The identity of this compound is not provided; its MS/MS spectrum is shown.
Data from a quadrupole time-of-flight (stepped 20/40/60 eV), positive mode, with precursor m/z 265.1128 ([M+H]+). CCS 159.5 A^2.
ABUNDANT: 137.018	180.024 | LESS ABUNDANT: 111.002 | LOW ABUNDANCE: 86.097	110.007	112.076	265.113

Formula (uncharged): C12H16N4OS. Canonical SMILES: CCN(C(=O)NCc1cn2ccsc2n1)C1CC1.
